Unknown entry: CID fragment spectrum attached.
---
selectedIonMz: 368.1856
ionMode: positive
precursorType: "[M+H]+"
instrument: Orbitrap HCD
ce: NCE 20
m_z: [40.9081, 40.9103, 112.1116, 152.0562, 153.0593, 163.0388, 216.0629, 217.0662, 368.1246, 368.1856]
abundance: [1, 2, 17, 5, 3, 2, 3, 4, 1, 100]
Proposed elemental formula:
C22H25NO4
What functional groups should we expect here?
ester, ketone, methoxy, tertiary amine, benzene ring, piperidine
Structure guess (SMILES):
COC(=O)c1ccccc1C(=O)c1ccc(OCCN2CCCCC2)cc1
Which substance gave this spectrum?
Pitofenone
